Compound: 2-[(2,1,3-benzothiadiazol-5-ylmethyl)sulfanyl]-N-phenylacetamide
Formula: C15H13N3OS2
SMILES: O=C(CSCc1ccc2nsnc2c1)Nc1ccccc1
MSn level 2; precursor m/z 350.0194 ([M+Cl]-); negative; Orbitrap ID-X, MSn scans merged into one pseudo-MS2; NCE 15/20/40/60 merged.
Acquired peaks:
S > 30 %: 41.0031 [C2HO-] / 92.0504 [C6H6N-] / 179.9817 [C7H4N2S2-] / 195.0054 [C8H7N2S2-] / 280.0544 / 314.0415 [C15H12N3OS2-] / 350.0185 | M 5–30 %: 134.0612 [C8H8NO-] / 161.0180
